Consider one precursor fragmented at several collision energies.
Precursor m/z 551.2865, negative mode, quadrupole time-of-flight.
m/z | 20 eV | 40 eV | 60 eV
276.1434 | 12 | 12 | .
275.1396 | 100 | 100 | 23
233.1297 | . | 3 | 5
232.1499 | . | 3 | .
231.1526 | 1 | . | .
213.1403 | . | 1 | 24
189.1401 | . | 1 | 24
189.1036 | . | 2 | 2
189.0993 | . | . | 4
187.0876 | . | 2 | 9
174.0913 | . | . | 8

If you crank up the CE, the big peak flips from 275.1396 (C15H19N2O3-) to 189.1401 (C12H17N2-).
Adduct	[2M-H]-
Fragments	275.1396 C15H19N2O3-, 213.1403 C14H17N2-, 189.1401 C12H17N2-
Formula	C15H20N2O3
Smiles	CCC(C(=O)O)N1CCc2c(cccc2NC(C)=O)C1
Name	2-(5-acetamido-1,2,3,4-tetrahydroisoquinolin-2-yl)butanoic acid
